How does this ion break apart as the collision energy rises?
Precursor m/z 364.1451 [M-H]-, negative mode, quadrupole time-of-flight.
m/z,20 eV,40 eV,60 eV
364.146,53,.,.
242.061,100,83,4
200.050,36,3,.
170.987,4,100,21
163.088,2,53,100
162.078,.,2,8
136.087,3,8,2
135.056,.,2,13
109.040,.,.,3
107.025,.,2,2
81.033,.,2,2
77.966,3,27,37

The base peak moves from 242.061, C9H12N3O3S-, at the lowest energy to 163.088, C9H11N2O-, at the highest.
Fragments	242.061 C9H12N3O3S-, 170.987 C5H3N2O3S-, 163.088 C9H11N2O-, 135.056 C7H7N2O-, 77.966 NO2S-
Formula	C16H23N5O3S
Smiles	CC(C)C(NS(=O)(=O)c1c[nH]c(C(=O)N2CCCC2)c1)c1ncc[nH]1
